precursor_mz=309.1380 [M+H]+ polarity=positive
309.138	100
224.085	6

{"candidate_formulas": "C14H20N4O2S (+0.1 ppm), C15H26Cl2O2 (-0.8 ppm), C11H18F2N4O4 (+3.6 ppm), C13H24O6S (+4.4 ppm), C9H15F3N8O (-4.4 ppm); 15 CHNOPSFCl formulas within 5 ppm", "formula": "C14H20N4O2S", "fragments": "224.085 C10H14N3OS+", "smiles": "CSc1nc(C)cc(N2CCOC(C(=O)NC3CC3)C2)n1", "instrument": "Orbitrap ID-X", "collision_energy": "20% (normalized)"}
